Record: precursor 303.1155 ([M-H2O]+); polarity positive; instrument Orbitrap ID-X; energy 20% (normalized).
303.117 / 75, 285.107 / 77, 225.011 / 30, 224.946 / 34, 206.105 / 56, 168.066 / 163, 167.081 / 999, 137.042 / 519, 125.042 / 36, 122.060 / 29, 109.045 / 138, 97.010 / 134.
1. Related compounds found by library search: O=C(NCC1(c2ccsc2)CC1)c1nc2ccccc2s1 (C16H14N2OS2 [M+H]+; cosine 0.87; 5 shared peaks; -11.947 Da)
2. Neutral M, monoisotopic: 321.1259
3. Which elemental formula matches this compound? C14H19N5O2S
